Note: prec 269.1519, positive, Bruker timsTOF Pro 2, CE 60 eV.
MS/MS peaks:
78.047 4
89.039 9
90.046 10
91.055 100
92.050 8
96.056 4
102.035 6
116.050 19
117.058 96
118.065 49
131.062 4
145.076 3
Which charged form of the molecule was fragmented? [M+H]+. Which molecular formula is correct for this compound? C14H16N6. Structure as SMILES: Cc1cc(CNc2ccnn2C)ccc1-n1cncn1.
